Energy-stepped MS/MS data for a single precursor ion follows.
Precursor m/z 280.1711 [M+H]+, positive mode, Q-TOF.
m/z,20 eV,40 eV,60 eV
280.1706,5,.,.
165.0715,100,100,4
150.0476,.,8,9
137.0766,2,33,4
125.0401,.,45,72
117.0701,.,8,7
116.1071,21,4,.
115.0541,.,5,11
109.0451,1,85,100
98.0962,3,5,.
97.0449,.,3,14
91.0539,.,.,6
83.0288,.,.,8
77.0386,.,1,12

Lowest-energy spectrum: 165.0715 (C10H10FO+) on top. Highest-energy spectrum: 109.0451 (C7H6F+) on top.
Q: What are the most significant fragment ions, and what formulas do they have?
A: 165.0715 C10H10FO+; 137.0766 C9H10F+; 125.0401 C7H6FO+; 116.1071 C6H14NO+; 115.0541 C9H7+; 109.0451 C7H6F+; 97.0449 C6H6F+; 77.0386 C6H5+
Q: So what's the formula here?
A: C16H22FNO2
Q: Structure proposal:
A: OC1CCCC1CNC1CCCOc2cc(F)ccc21
